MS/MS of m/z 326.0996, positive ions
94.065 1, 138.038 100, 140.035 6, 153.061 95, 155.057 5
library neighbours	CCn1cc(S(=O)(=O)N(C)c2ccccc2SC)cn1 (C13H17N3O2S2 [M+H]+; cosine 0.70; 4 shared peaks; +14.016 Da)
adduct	[M+H]+
candidate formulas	C14H19N3O2S2 (+1.4 ppm), C9H19F3NO6P (+6.5 ppm), C15H20NO3PS (+6.7 ppm); 62 CHNOPSFCl formulas within 10 ppm
formula	C14H19N3O2S2
smiles	CSc1ccc(N(C)S(=O)(=O)c2cn(C(C)C)cn2)cc1
instrument	Bruker timsTOF Pro 2
collision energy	40 eV
ccs	176.6
